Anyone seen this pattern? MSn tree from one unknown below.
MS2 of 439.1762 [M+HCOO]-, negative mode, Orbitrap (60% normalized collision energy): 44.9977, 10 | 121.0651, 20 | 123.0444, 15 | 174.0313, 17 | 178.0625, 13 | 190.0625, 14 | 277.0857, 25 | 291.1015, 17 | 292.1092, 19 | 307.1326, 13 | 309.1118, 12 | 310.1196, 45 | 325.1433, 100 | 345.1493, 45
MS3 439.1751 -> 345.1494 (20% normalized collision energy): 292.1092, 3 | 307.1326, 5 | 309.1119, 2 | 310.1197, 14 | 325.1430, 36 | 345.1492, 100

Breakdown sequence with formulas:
C22H28FO8- -(C2H6O4)-> C20H22FO4-
formula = C21H27FO6
name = triamcinolone
smiles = CC12C=CC(=O)C=C1CCC1C3CC(O)C(O)(C(=O)CO)C3(C)CC(O)C12F
